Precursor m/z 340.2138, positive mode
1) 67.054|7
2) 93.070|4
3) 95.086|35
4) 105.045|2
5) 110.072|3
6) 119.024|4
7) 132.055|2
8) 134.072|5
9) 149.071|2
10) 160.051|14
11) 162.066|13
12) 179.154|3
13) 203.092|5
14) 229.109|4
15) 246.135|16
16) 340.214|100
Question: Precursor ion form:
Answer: [M+H]+
Question: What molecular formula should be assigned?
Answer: C19H25N5O
Question: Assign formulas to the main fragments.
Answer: 246.135 C12H16N5O+, 162.066 C8H8N3O+, 160.051 C8H6N3O+, 95.086 C7H11+, 67.054 C5H7+
Question: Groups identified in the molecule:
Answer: amide, tertiary amine, pyridine, piperazine
Question: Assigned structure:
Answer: Cc1nnc2ccc(C(=O)N3CCN(C4CC5CCC4C5)CC3)cn12
Question: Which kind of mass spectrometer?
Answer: Bruker timsTOF Pro 2
Question: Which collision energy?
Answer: stepped 20/40/60 eV
Question: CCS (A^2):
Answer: 193.8
